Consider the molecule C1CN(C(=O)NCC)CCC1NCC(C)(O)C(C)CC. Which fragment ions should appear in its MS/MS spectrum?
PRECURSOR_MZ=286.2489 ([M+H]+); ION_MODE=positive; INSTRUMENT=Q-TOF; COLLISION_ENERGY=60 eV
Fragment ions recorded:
+++, 30-100%: 82.0657; 84.0817 | ++, 5-30%: 67.0427; 67.0554; 70.0663; 80.0501; 96.0808 | +, 0-5%: 84.0459; 94.0663; 98.0964; 110.0610; 110.0975; 111.0926; 127.0863
Ion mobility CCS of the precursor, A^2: 170.5
